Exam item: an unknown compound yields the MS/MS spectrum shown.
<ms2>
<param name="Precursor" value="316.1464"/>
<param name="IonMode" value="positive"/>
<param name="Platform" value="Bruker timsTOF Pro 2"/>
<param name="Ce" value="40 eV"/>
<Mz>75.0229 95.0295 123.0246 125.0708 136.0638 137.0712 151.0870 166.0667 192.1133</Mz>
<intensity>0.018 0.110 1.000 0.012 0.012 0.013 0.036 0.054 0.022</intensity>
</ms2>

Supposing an [M+H]+ ion, M works out to 316.1464 - 1.0073 = 315.1391 Da.
Tolerance 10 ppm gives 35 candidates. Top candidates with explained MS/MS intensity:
C14H19F2N3O3 -1.0 ppm, 100%
C17H18FN3O2 +2.6 ppm, 100%
C15H23FNO3P -2.6 ppm, 100%
C12H19ClFN7 +5.3 ppm, 100%
C10H15F2N9O +7.5 ppm, 100%
Fragment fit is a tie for C17H18FN3O2 and C14H19F2N3O3. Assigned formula C17H18FN3O2 (+2.6 ppm, RDBE 10).
Going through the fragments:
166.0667 C9H9FNO+, loss of C8H10N2O
151.0870 C8H11N2O+, loss of C9H8FNO
123.0246 C7H4FO+, loss of C10H15N3O
95.0295 C6H4F+, loss of C11H15N3O2
Result: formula C17H18FN3O2, SMILES COc1ccc(N2CCN(C(=O)c3ccccc3F)CC2)nc1
